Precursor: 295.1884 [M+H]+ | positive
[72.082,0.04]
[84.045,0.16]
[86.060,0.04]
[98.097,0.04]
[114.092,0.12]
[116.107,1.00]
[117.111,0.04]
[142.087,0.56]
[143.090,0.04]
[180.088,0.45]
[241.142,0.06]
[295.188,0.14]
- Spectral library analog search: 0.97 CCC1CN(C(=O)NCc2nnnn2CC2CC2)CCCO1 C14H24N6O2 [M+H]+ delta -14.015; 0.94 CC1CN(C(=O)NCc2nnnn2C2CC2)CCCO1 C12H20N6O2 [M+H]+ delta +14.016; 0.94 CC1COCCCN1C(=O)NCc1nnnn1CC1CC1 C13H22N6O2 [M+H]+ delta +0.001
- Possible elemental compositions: C13H22N6O2 (+2.4 ppm), C12H26N2O6 (+6.9 ppm), C21H23F (+9.3 ppm); 17 CHNOPSFCl formulas within 10 ppm
- Formula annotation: C13H22N6O2
- Identify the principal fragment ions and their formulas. 180.088 C7H10N5O+; 142.087 C7H12NO2+; 116.107 C6H14NO+
- Substance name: N-{[1-(cyclopropylmethyl)-1H-1,2,3,4-tetrazol-5-yl]methyl}-2-methyl-1,4-oxazepane-4-carboxamide
- Putative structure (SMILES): CC1CN(C(=O)NCc2nnnn2CC2CC2)CCCO1
- Instrument: Bruker timsTOF Pro 2
- Collision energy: stepped 20/40/60 eV
- Collision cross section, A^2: 168.1
